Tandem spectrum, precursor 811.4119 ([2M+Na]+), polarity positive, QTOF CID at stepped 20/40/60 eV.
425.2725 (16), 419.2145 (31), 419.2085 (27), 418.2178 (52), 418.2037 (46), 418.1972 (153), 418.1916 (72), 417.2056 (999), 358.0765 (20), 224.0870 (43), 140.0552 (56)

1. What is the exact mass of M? 394.2117
2. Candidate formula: C21H26N6O2
3. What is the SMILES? O=c1cc(N2CCOCC2)cnn1C1CCCN(Cc2cn3ccccc3n2)C1
